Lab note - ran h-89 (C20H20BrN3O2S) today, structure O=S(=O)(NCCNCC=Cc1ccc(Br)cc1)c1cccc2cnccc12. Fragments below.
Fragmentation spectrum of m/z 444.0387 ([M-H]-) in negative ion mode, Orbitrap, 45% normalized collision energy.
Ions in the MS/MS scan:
78.9184 100 Br-
143.0613 58
192.0127 86 C9H6NO2S-
207.0226 89 C9H7N2O2S-
